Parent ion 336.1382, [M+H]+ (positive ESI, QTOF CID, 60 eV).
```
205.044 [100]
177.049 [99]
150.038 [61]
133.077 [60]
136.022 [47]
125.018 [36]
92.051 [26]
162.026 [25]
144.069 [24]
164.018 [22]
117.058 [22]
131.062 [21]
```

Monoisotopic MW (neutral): 335.1304. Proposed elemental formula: C16H21N3O3S. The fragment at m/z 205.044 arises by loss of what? C6H13NO2. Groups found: ester, amide, thiazole. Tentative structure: Cc1cc(C(=O)NCCC(=O)OC(C)C)c(C)n1-c1nccs1.
